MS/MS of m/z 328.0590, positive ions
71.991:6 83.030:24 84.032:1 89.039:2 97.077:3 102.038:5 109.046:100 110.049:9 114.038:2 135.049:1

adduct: [M+H]+
candidate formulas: C12H14Cl2F3N3 (+0.1 ppm), C10H11Cl2N9 (+0.8 ppm), C13H14FN3O2S2 (+1.8 ppm), C14H15FNO3PS (+7.0 ppm); 86 CHNOPSFCl formulas within 10 ppm
formula: C13H14FN3O2S2
fragments: 109.046 C7H6F+
groups: sulfone; benzene ring; pyrrolidine; aryl fluoride
smiles: c1(F)cccc(CS(=O)(=O)c2nnc(N3CCCC3)s2)c1
instrument: Bruker timsTOF Pro 2
collision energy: 60 eV
ccs: 168.6
